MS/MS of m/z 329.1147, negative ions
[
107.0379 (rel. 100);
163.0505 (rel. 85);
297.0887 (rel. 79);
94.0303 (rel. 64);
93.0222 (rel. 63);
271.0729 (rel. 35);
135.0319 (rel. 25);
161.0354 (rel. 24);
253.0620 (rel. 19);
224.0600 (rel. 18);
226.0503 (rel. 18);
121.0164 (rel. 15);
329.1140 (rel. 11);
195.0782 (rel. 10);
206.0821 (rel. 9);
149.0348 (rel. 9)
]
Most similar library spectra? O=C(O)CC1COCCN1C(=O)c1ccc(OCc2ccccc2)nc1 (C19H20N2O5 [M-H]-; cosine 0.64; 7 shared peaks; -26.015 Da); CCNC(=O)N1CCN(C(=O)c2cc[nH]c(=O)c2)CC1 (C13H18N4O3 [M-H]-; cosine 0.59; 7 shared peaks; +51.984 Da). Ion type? [M-H]-. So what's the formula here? C17H18N2O5. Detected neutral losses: CH4O (methanol) to 297.0887. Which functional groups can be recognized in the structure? amide; methoxy; benzene ring; pyridine. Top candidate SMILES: COCCN(Cc1ccc2c(c1)OCO2)C(=O)c1ccc(O)cn1. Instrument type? Bruker timsTOF Pro 2. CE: 40 eV. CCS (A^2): 184.4.
